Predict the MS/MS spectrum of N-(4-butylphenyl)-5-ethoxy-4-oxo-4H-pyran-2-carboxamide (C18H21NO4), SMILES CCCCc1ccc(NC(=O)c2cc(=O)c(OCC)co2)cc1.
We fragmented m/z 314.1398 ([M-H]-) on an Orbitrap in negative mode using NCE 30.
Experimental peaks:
(82.005,14) C4H2O2-
(110.000,67) C5H2O3-
(111.044,3) C6H7O2-
(118.029,5) C7H4NO-
(139.039,100) C7H7O3-
(146.024,31)
